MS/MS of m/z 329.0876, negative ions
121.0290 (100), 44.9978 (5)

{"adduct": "[M+HCOO]-", "formula": "C13H16O7", "fragments": "121.0290 C7H5O2-, 44.9978 CHO2-", "class": "Organic oxygen compounds > Organooxygen compounds > Carbohydrates and carbohydrate conjugates", "smiles": "O=Cc1ccc(OC2OC(CO)C(O)C(O)C2O)cc1", "name": "Helicide", "instrument": "Orbitrap ID-X", "collision_energy": "merged NCE 15/20/60"}
